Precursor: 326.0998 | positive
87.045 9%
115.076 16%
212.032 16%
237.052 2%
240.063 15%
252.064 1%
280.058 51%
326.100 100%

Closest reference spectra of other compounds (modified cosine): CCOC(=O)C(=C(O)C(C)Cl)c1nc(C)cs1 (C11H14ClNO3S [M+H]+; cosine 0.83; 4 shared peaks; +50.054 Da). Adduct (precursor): [M+H]+. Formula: C14H19N3O2S2. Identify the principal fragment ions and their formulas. 280.058 C12H14N3OS2+, 240.063 C10H14N3S2+, 212.032 C8H10N3S2+, 115.076 C6H11O2+, 87.045 C4H7O2+. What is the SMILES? CCOC(=O)CCCSc1nc(N)c2c(C)c(C)sc2n1. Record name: ethyl 4-({4-amino-5,6-dimethylthieno[2,3-d]pyrimidin-2-yl}sulfanyl)butanoate. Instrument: Bruker timsTOF Pro 2. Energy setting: 20 eV. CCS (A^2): 173.8.
